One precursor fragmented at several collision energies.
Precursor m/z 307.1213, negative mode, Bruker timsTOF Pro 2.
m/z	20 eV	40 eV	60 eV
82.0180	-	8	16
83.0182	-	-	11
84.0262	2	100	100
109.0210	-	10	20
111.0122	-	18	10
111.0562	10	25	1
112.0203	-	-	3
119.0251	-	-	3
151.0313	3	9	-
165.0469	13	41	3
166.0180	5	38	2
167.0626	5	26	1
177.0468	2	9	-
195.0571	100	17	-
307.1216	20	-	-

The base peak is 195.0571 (C9H8FN2O2-) when the collision energy is low and 84.0262 (C4H3FN-) when it is high.
ADDUCT: [M-H]-
FRAGMENTS: 195.0571 C9H8FN2O2-; 167.0626 C8H8FN2O-; 166.0180 C7H3FN2O2-; 165.0469 C8H6FN2O-; 111.0562 C5H7N2O-; 109.0210 C5H2FN2-; 84.0262 C4H3FN-; 83.0182 C4H2FN-
FORMULA: C14H17FN4O3
SMILES: CCn1cc(OC2COCC2NC(=O)c2cc(F)c[nH]2)cn1
